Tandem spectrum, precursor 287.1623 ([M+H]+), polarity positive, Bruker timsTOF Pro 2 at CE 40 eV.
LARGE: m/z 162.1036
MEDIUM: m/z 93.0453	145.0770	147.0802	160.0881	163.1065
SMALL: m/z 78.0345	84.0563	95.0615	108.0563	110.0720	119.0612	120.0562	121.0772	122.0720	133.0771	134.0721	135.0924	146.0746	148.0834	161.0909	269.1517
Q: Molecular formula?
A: C14H18N6O
Q: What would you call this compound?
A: N-{1-[1-(4-methylpyrimidin-2-yl)pyrrolidin-3-yl]-1H-pyrazol-3-yl}acetamide
Q: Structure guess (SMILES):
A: CC(=O)Nc1ccn(C2CCN(c3nccc(C)n3)C2)n1
